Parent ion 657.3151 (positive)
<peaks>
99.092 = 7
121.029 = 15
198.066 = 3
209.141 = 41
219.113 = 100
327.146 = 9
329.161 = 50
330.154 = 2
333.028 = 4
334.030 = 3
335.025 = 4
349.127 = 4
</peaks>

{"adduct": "[2M+H]+", "formula": "C17H20N4O3", "fragments": "329.161 C17H21N4O3+; 219.113 C12H15N2O2+; 209.141 C10H17N4O+", "smiles": "O=C(c1ccc(O)cc1)N1CCN(Cc2nc(C3CC3)no2)CC1", "instrument": "Bruker timsTOF Pro 2", "collision_energy": "40 eV", "ccs": "248.0"}
